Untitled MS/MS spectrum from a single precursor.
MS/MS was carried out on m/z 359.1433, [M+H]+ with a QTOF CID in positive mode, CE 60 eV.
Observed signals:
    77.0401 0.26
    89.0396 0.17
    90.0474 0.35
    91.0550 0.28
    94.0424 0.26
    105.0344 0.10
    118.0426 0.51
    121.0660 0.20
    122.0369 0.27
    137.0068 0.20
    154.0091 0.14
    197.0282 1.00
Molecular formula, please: C19H22N2O3S. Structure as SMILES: Cc1ccc(C(=O)N2CCC(Nc3ccccc3)C2)cc1S(C)(=O)=O. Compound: 1-(3-methanesulfonyl-4-methylbenzoyl)-N-phenylpyrrolidin-3-amine.
